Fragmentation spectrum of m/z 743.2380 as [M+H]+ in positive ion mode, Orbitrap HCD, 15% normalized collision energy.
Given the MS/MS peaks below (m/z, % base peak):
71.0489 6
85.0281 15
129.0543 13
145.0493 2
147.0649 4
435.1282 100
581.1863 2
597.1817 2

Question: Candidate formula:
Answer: C33H42O19
Question: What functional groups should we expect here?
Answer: phenol; alcohol; glycoside; benzene ring
Question: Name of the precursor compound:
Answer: Troxerutin
Question: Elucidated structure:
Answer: CC1OC(OCC2OC(Oc3c(-c4ccc(OCCO)c(OCCO)c4)oc4cc(OCCO)cc(O)c4c3=O)C(O)C(O)C2O)C(O)C(O)C1O
